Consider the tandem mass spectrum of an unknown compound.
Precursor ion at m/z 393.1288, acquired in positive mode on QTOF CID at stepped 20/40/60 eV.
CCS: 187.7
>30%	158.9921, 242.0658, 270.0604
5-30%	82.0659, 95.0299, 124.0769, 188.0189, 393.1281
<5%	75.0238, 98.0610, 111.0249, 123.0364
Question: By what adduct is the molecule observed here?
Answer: [M+H]+
Question: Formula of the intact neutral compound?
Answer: C19H21FN2O4S
Question: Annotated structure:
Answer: COc1cccc(NC(=O)C2CCN(S(=O)(=O)c3ccccc3F)CC2)c1
Question: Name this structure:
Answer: 1-(2-fluorobenzenesulfonyl)-N-(3-methoxyphenyl)piperidine-4-carboxamide
